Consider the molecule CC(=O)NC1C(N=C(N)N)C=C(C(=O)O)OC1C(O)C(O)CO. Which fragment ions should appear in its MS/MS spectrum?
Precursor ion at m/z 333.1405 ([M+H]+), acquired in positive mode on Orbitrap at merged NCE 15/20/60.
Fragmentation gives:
Large, > 30 % at m/z 60.0553 [CH6N3+].
Medium, 5–30 % at m/z 43.0289 [CH3N2+] / 121.0281 / 333.1406 [C12H21N4O7+].
Small, ≤ 5 % at m/z 67.0539 / 95.0488 / 96.0441 [C5H6NO+] / 120.0441 [C7H6NO+] / 151.0388 / 167.0335 [C8H7O4+] / 197.0439 [C9H9O5+] / 274.0923 [C11H16NO7+].
